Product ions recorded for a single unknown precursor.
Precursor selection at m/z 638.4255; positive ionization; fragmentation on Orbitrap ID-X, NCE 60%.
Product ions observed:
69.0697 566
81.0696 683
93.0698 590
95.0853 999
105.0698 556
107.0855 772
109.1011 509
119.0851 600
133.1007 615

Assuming [M+NH4]+, what neutral mass results? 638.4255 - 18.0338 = 620.3917 Da.
Taking C35H56O9 from the 136 candidates at 5 ppm (-1.2 ppm error, RDBE 8).
Breaking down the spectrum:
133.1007 C10H13+, loss of C25H47NO9
119.0851 C9H11+, loss of C26H49NO9
107.0855 C8H11+, loss of C27H49NO9
95.0853 C7H11+, loss of C28H49NO9
93.0698 C7H9+, loss of C28H51NO9
81.0696 C6H9+, loss of C29H51NO9
69.0697 C5H9+, loss of C30H51NO9; prenyl cation
Compound: CC(=CCCC(C)C1CC(O)C2(C)C3CCC4C(C)(C)C(OC5OCC(O)C(O)C5O)CCC45CC35CC(O)C12C)C(=O)O; Formula: C35H56O9
